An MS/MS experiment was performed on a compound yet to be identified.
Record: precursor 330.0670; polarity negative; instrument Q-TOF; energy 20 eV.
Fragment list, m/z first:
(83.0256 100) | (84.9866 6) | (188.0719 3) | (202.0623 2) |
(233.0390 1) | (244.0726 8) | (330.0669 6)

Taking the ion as [M-H]-, the neutral mass is 330.0670 + 1.0073 = 331.0743 Da.
Elemental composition C14H13N5O3S (+1.1 ppm, RDBE 11), picked from 77 formulas within 10 ppm.
The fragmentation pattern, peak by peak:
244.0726 C12H10N3O3-, loss of C2H2N2S
84.9866 C2HN2S-, loss of C12H11N3O3
83.0256 C3H3N2O-, loss of C11H9N3O2S
Cleavage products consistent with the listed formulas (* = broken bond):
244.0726 *C(=O)NC(c1noc(C)n1)c1ccccc1OC
84.9866 *c1cnns1
83.0256 *c1noc(C)n1
The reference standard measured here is N-[(2-methoxyphenyl)(5-methyl-1,2,4-oxadiazol-3-yl)methyl]-1,2,3-thiadiazole-5-carboxamide, C14H13N5O3S, COc1ccccc1C(NC(=O)c1cnns1)c1noc(C)n1.
